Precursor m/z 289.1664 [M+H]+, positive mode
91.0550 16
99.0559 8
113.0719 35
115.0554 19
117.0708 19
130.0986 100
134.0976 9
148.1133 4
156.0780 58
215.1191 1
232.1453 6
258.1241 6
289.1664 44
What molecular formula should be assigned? C15H20N4O2
Annotate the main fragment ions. 156.0780 C6H10N3O2+, 130.0986 C5H12N3O+, 117.0708 C9H9+, 115.0554 C9H7+, 113.0719 C5H9N2O+
What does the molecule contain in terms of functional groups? urea; benzene ring
Substance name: 3-[(methylcarbamoyl)amino]-N-[(1R,2S)-2-phenylcyclopropyl]azetidine-1-carboxamide
Connectivity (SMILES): CNC(=O)NC1CN(C(=O)NC2CC2c2ccccc2)C1
Instrument: Bruker timsTOF Pro 2
Which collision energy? 20/40/60 eV combined
CCS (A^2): 170.9
